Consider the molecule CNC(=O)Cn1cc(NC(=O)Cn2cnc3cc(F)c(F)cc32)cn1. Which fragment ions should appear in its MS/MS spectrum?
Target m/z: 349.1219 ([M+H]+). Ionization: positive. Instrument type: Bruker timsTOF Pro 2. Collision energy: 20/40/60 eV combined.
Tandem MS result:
large (> 30 %):
349.122
medium (5–30 %):
81.045; 108.056; 136.051; 155.042; 167.042; 167.093
small (≤ 5 %):
290.085
